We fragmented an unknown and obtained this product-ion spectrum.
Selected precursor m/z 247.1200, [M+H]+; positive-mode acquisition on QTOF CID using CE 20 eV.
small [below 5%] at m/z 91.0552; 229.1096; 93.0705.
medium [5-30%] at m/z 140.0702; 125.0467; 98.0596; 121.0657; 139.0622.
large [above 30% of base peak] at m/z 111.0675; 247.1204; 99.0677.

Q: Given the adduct [M+H]+, what is the neutral mass? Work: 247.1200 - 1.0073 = 246.1127 Da.
Taking C12H14N4O2 from the 12 candidates at 10 ppm (+4.3 ppm error, RDBE 8).
Fragment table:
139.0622 C5H7N4O+, loss of C7H8O
125.0467 C4H5N4O+, loss of C8H10O
121.0657 C8H9O+, loss of C4H6N4O
111.0675 C4H7N4+, loss of C8H8O2
99.0677 C3H7N4+, loss of C9H8O2
Portions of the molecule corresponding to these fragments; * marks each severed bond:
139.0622 *CC(=O)Nc1nncn1C
125.0467 *C(=O)Nc1nncn1C
121.0657 *COc1ccc(C)cc1
99.0677 *Nc1nncn1C
Conclusion: N-(4-methyl-4H-1,2,4-triazol-3-yl)-2-(4-methylphenoxy)acetamide, C12H14N4O2, Cc1ccc(OCC(=O)Nc2nncn2C)cc1.
